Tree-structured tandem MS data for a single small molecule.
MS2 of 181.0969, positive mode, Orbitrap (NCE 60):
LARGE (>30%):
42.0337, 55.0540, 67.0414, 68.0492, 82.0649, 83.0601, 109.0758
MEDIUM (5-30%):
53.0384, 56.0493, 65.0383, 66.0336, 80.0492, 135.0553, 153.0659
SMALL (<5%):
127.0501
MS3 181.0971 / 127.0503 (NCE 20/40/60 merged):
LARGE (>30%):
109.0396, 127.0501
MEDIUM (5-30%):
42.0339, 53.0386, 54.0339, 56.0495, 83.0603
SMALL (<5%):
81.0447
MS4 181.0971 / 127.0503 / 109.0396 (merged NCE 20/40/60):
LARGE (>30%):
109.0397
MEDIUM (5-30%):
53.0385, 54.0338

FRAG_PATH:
C9H13N2O2+, minus C4H6 gives C5H7N2O2+, minus H2O gives C5H5N2O+
1. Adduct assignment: [M+H]+
2. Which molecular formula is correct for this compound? C9H12N2O2
3. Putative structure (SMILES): c1nn(C)c(C(=O)O)c1C1CCC1
